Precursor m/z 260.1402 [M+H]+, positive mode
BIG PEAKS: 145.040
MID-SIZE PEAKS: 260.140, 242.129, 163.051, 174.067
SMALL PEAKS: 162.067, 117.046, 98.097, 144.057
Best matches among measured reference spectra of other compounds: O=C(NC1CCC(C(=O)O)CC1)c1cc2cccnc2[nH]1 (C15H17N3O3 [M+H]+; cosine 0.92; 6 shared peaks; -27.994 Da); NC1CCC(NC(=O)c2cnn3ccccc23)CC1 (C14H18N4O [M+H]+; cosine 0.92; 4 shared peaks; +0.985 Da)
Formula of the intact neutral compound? C14H17N3O2
Which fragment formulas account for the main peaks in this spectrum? 242.129 C14H16N3O+; 174.067 C9H8N3O+; 145.040 C8H5N2O+
Structure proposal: O=C(NCC(O)C1CCC1)c1cc2cccnc2[nH]1
MS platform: Bruker timsTOF Pro 2
CE: 20 eV
Collision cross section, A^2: 168.7
